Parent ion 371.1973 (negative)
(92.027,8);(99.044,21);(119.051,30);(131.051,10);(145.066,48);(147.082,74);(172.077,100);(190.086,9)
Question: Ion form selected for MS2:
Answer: [M-H]-
Question: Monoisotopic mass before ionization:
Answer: 372.2049
Question: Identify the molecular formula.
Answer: C21H28N2O4
Question: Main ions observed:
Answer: 190.086 C11H12NO2-, 172.077 C11H10NO-, 147.082 C10H11O-, 145.066 C10H9O-, 131.051 C9H7O-, 119.051 C8H7O-, 99.044 C5H7O2-, 92.027 C6H4O-
Question: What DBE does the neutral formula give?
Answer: 9
Question: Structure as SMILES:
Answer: O=C(c1cc2c(cc1O)CCCC2)N1CCCC(C(=O)N2CCOCC2)C1
Question: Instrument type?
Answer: Bruker timsTOF Pro 2
Question: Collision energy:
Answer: 60 eV
Question: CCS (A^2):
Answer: 201.9
